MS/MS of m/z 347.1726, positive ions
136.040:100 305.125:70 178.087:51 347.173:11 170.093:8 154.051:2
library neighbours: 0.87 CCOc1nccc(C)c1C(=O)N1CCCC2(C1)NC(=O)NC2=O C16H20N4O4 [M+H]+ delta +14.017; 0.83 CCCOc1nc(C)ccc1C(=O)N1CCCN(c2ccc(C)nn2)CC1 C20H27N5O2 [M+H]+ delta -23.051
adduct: [M+H]+
formula: C17H22N4O4
smiles: O=C1NC(=O)C2(CCCN(C(=O)c3ccc(C)nc3OCCC)C2)N1
instrument: Bruker timsTOF Pro 2
collision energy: 20 eV
ccs: 183.4
